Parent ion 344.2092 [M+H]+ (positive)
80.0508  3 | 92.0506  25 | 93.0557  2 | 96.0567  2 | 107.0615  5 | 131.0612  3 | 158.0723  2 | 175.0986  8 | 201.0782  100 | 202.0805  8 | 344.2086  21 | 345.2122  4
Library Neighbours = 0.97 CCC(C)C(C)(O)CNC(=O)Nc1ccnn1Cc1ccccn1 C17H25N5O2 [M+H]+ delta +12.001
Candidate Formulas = C10H27ClFN9O (+2.4 ppm), C18H25N5O2 (+3.2 ppm), C13H25F4N5O (+7.0 ppm); 27 CHNOPSFCl formulas within 10 ppm
Formula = C18H25N5O2
Fragments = 201.0782 C10H9N4O+, 175.0986 C9H11N4+, 107.0615 C6H7N2+, 92.0506 C6H6N+
Groups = urea; pyridine; pyrazole
Smiles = CC1(C)CC(NC(=O)Nc2ccnn2Cc2ccccn2)C(C)(C)O1
Instrument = Bruker timsTOF Pro 2
Collision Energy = stepped 20/40/60 eV
Ccs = 187.8
